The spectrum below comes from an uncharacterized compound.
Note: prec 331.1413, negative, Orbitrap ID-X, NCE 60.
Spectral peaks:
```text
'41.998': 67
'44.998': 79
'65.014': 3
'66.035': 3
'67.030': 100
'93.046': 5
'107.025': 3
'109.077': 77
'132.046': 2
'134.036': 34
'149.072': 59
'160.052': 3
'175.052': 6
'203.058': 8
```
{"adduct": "[M+HCOO]-", "formula": "C15H18N4O2", "smiles": "n1cc(C(=O)Nc2cc(C(N)=O)ccc2C)cn1C(C)C"}
